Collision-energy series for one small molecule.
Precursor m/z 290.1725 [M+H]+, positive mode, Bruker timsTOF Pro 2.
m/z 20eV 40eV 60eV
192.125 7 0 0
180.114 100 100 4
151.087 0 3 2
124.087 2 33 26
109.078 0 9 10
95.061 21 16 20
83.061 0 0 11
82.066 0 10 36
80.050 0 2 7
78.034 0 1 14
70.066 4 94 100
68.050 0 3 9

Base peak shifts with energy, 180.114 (C9H14N3O+) first, then 70.066 (C4H8N+) at the top of the ramp.
fragments	180.114 C9H14N3O+; 124.087 C6H10N3+; 95.061 C5H7N2+; 83.061 C4H7N2+; 82.066 C5H8N+; 70.066 C4H8N+
formula	C13H19N7O
smiles	CCc1nc(C2CCCN2Cc2nnnn2C2CC2)no1
name	1-cyclopropyl-5-{[2-(5-ethyl-1,2,4-oxadiazol-3-yl)pyrrolidin-1-yl]methyl}-1H-1,2,3,4-tetrazole
